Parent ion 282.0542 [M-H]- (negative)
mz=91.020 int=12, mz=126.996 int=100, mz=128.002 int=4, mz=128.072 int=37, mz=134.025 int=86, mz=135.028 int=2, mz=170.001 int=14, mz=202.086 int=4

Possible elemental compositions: C8H11F2N3O6 (-0.4 ppm), C12H6FN7O (-1.1 ppm), C13H14ClNO4 (+1.2 ppm), C11H10F5NO2 (-6.0 ppm), C11H13ClF3NO2 (+9.8 ppm); 37 CHNOPSFCl formulas within 10 ppm
Suggest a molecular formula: C13H14ClNO4
Give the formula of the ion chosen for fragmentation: C13H13ClNO4-
Give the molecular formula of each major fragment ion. 134.025 C7H4NO2-, 128.072 C6H10NO2-, 126.996 C6H4ClO-
Unsaturation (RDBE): 7
Deduced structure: O=C(NC1CCCC1C(=O)O)c1ccc(O)c(Cl)c1
Identity: rac-(1R,2S)-2-(3-chloro-4-hydroxybenzamido)cyclopentane-1-carboxylic acid
Which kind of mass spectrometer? Bruker timsTOF Pro 2
Which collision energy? 40 eV
Collision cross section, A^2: 166.7
